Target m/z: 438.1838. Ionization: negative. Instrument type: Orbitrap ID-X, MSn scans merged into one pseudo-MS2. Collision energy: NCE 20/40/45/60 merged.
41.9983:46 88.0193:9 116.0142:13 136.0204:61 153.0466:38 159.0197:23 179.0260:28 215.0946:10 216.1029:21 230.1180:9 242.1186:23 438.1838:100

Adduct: [M-H]-
Formula: C24H26FN3O4
Smiles: C(N)(=O)c1cc(NC(=O)N2CC3(CCCC3)c3cc4c(cc3C2C)OCCO4)ccc1F
